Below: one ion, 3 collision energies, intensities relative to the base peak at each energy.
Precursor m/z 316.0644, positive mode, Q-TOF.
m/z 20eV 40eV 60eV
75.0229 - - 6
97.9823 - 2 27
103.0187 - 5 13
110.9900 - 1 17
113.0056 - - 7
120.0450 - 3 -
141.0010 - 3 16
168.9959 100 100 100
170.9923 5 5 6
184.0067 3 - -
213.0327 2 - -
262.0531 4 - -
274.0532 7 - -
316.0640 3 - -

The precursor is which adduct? [M+H-NH3]+. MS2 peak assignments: 168.9959 C7H5O3S+; 141.0010 C6H5O2S+; 110.9900 C5H3OS+; 103.0187 C7H3O+; 97.9823 C4H2OS+. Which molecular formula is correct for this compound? C16H16N2O4S. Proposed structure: COC(=O)c1ccc(C(=O)N(CCC(N)=O)c2ccccc2)s1. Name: methyl 5-[(2-carbamoylethyl)(phenyl)carbamoyl]thiophene-2-carboxylate.
